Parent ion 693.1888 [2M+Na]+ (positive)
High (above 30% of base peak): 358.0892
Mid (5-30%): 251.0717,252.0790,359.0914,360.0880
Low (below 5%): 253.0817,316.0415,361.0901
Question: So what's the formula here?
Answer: C17H18FNO3S
Question: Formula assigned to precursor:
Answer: C34H36F2N2NaO6S2+
Question: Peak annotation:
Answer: 252.0790 C14H12FNNaO+
Question: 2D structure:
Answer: CC(C)S(=O)(=O)Cc1cccc(NC(=O)c2cccc(F)c2)c1
Question: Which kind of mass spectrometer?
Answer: Bruker timsTOF Pro 2
Question: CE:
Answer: stepped 20/40/60 eV
Question: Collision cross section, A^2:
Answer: 246.6
